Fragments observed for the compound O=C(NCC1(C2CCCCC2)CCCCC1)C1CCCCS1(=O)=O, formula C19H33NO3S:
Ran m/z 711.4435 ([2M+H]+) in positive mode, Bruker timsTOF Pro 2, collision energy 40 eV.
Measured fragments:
97.1015 [4] C7H13+ / 123.1161 [2] C9H15+ / 178.0543 [15] C6H12NO3S+ / 179.1811 [5] C13H23+ / 356.2266 [100] C19H34NO3S+
